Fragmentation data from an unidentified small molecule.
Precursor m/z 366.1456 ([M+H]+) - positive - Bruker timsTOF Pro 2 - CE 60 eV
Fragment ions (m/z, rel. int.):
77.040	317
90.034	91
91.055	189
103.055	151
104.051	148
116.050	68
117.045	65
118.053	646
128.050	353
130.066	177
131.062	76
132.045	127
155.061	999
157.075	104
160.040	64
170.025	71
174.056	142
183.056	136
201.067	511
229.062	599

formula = C20H19N3O4
smiles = Cc1c(C(=O)O)cnn1-c1ccc(C(=O)N2CCCC2c2ccco2)cc1
name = 1-{4-[2-(furan-2-yl)pyrrolidine-1-carbonyl]phenyl}-5-methyl-1H-pyrazole-4-carboxylic acid
